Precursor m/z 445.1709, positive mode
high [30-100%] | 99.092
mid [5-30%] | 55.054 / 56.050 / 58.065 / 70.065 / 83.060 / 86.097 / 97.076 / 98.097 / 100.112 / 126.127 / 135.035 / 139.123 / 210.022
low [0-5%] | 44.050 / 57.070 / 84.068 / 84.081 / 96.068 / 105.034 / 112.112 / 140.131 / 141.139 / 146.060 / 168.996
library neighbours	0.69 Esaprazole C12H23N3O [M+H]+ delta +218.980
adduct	[M+H]+
neutral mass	444.1631
formula	C22H25FN4O3S
smiles	CCCCN1CCN(S(=O)(=O)c2ccccc2-c2nc(-c3ccc(F)cc3)no2)CC1
name	1-BUTYL-4-{2-[3-(4-FLUOROPHENYL)-1,2,4-OXADIAZOL-5-YL]BENZENESULFONYL}PIPERAZINE
instrument	Orbitrap ID-X
collision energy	NCE 60%
